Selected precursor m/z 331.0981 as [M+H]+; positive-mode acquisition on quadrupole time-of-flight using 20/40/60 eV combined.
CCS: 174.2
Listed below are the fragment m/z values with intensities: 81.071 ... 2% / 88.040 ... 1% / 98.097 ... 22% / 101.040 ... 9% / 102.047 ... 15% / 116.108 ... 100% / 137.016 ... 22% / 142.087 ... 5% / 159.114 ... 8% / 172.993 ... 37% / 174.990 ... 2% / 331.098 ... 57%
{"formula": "C15H20Cl2N2O2", "smiles": "CC(NC(=O)N1CCCC(CO)C1)c1ccc(Cl)cc1Cl", "name": "N-[(1S)-1-(2,4-dichlorophenyl)ethyl]-3-(hydroxymethyl)piperidine-1-carboxamide"}
